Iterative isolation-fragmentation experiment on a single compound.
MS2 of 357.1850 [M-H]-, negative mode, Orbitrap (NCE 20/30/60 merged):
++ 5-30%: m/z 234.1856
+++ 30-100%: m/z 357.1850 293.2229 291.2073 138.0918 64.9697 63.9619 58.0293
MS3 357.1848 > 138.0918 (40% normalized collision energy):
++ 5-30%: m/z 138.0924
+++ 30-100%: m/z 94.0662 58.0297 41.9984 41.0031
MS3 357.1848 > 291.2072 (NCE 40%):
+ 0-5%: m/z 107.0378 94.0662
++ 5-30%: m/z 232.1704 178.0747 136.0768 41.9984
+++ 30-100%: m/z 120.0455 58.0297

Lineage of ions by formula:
C17H29N2O4S- -(C9H17NO3S)-> C8H12NO-
C17H29N2O4S- -(H2O2S)-> C17H27N2O2-
Predicted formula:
C17H30N2O4S
What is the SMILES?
C(C)(C)(C)CC(C)(C)NC(=O)C1CCS(=O)(=O)C12CN(C(C)=O)C2
